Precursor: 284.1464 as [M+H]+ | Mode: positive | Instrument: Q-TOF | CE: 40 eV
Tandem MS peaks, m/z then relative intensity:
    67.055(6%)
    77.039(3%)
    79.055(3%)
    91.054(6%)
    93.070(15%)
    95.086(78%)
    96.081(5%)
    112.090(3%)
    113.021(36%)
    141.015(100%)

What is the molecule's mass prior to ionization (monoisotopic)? 283.1384
Empirical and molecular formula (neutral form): C15H19F2NO2
Give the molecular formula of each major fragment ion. 141.015 C7H3F2O+, 113.021 C6H3F2+, 96.081 C6H10N+, 95.086 C7H11+, 93.070 C7H9+, 91.054 C7H7+, 67.055 C5H7+
Product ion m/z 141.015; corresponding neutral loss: C8H17NO
Which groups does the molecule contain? amide, methoxy, benzene ring, aryl fluoride
Identify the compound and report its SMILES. c1c(F)cc(F)cc1C(=O)NC1C(C)C(OC)C1(C)C
